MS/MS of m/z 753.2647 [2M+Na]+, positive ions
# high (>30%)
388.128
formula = C20H19N3O4
instrument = Bruker timsTOF Pro 2
collision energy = stepped 20/40/60 eV
ccs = 260.2
